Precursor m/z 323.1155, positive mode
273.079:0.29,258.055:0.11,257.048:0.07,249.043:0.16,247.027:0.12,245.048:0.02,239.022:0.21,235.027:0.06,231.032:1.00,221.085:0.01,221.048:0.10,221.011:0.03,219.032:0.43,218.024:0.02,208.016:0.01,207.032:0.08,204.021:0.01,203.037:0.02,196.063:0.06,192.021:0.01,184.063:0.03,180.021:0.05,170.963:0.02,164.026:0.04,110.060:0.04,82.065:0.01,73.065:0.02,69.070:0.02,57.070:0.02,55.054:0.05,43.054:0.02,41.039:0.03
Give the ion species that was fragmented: [M+H]+
Molecular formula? C16H19ClN2O3
Structure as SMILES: COC(=O)c1c(NCCC(C)C)c2cccc(Cl)c2[nH]c1=O
What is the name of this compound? METHYL 8-CHLORO-4-[(3-METHYLBUTYL)AMINO]-2-OXO-1,2-DIHYDROQUINOLINE-3-CARBOXYLATE
Instrument: Orbitrap ID-X
Which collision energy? NCE 60%
